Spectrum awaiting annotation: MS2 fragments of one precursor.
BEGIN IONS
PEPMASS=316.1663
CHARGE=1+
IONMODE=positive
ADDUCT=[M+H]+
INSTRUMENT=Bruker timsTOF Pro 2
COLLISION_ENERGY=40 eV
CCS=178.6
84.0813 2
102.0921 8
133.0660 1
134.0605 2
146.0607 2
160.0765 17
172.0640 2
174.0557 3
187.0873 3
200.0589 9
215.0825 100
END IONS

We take [M+H]+, so the intact neutral weighs 316.1663 - 1.0073 = 315.1590 Da.
Of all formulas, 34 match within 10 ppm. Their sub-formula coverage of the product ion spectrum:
C17H21N3O3 +2.3 ppm, 99%
C11H22N7O2P +5.6 ppm, 89%
C10H18FN9O2 +7.2 ppm, 97%
Fragment-based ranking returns C17H21N3O3; error = +2.3 ppm, RDBE = 9.
Working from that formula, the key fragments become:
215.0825 C12H11N2O2+, loss of C5H11NO
200.0589 C11H8N2O2+, loss of C6H14NO
102.0921 C5H12NO+, loss of C12H10N2O2
The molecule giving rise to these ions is COc1cccc(-c2nc(C(=O)N3CCC(CO)C3)c(C)[nH]2)c1 (C17H21N3O3).
